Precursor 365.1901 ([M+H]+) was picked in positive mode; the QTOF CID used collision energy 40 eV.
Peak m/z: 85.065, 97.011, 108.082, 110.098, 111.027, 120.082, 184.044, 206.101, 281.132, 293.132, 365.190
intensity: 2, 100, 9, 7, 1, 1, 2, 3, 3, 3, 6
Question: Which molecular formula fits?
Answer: C19H28N2O3S
Question: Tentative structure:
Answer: C1COCCC1OCC(=O)N(Cc1ccsc1)C1CC12CCNCC2
